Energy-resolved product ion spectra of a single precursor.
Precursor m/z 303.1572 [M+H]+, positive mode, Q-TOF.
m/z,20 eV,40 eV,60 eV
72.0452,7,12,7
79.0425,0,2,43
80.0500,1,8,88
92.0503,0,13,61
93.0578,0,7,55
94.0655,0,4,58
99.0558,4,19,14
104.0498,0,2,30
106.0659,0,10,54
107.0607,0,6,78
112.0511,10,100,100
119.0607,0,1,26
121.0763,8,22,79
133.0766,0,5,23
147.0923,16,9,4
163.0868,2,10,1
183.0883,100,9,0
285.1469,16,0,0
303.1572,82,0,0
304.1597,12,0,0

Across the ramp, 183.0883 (C7H11N4O2+) is the base peak at the low end and 112.0511 (C4H6N3O+) at the high end.
FORMULA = C14H18N6O2
SMILES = Cn1cnn(CC(=O)N2CCNCC2c2ccncc2)c1=O
